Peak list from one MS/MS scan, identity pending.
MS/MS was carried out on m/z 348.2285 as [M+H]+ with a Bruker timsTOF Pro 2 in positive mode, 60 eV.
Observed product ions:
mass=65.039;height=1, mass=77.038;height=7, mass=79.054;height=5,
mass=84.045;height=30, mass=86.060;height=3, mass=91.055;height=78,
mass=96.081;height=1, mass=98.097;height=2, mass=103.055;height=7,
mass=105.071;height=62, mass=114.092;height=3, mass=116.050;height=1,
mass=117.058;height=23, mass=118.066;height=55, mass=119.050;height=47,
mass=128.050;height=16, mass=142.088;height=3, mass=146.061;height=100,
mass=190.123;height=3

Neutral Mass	347.2209
Precursor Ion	C19H30N3O3+
Formula	C19H29N3O3
Rdbe	7
Smiles	CC1CN(C(=O)NCc2ccccc2CN2CCOCC2)CC(C)O1
Name	2,6-dimethyl-N-({2-[(morpholin-4-yl)methyl]phenyl}methyl)morpholine-4-carboxamide
